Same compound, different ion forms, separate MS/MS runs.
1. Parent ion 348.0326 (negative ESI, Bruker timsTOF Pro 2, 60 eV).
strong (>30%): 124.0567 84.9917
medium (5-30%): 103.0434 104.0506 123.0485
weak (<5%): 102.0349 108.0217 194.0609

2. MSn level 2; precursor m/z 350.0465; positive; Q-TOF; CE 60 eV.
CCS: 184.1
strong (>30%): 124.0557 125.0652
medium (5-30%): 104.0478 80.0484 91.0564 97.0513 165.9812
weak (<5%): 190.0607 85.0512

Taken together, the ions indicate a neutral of 349.0399 from 348.0326 as [M-H]-; 349.0392 from 350.0465 as [M+H]+.
1. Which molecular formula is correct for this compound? C14H11F4NO3S
2. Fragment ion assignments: from the [M-H]- precursor, 124.0567 C7H7FN-; 104.0506 C7H6N-; 84.9917 CF3O-
3. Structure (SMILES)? Cc1ccc(F)c(NS(=O)(=O)c2ccc(OC(F)(F)F)cc2)c1
